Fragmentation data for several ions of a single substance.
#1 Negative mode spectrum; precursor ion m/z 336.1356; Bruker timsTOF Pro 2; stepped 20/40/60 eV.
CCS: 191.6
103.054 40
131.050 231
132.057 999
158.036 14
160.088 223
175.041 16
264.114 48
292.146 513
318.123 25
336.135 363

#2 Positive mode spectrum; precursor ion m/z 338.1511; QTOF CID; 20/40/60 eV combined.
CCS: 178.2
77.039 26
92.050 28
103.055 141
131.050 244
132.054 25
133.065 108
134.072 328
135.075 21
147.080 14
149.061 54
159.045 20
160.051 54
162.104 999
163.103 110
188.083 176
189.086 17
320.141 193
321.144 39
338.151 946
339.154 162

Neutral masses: 337.1429 from 336.1356 as [M-H]-; 337.1438 from 338.1511 as [M+H]+.
FORMULA	C19H19N3O3
FRAGMENTS	from the [M+H]+ precursor, 320.141 C19H18N3O2+; 188.083 C10H10N3O+; 162.104 C9H12N3+; 134.072 C7H8N3+; 131.050 C9H7O+
SMILES	CCn1c(NC(=O)CCc2ccccc2C(=O)O)nc2ccccc21
